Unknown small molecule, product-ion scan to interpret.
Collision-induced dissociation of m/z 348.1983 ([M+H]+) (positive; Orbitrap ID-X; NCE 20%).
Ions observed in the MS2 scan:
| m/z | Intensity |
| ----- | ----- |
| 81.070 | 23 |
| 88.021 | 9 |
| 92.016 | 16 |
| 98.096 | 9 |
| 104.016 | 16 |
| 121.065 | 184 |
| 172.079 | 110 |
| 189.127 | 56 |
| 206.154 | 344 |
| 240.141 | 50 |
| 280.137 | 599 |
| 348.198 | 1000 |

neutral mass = 347.1919
formula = C20H29NO2S
smiles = COc1ccc(C2CCCCN(C(=O)CSC3CCCC3)C2)cc1
